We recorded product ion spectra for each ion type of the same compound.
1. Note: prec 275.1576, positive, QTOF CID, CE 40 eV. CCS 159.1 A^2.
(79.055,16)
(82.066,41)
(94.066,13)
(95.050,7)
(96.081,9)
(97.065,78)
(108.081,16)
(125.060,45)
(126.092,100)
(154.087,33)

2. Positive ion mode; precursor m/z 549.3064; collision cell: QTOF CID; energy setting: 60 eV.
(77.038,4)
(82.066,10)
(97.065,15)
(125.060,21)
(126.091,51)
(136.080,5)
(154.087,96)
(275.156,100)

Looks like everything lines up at 274.1503 from 275.1576 as [M+H]+, 274.1496 from 549.3064 as [2M+H]+ neutral.
formula: C13H20F2N2O2
fragments: from the [M+H]+ precursor, 154.087 C8H12NO2+; 126.092 C7H12NO+; 125.060 C7H9O2+; 97.065 C6H9O+; 82.066 C5H8N+
smiles: O=C(N1CCCC(F)(F)C1)C12CNCC1CCOC2
